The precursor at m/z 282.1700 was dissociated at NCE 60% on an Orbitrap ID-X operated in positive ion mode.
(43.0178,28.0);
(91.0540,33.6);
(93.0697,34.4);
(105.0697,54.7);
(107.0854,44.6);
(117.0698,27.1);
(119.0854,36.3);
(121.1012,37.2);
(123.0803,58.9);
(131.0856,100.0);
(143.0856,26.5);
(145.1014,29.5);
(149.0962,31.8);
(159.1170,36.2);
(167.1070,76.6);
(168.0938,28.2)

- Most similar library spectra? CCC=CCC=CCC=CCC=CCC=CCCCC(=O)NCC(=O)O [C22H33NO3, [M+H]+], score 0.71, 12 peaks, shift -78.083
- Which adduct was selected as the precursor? [M+NH4]+
- Formula: C15H20O4
- Interpreted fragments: 167.1070 C10H15O2+, 131.0856 C10H11+, 123.0803 C8H11O+
- Compound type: Oxanes
- NP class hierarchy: Terpenoids > Sesquiterpenoids
- Predicted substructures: carboxylic acid, ketone
- Give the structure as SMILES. C=C(C(=O)O)C1CC2(C)C(=O)CCC23OC1CC3C
- Identify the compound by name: Ambrosic acid
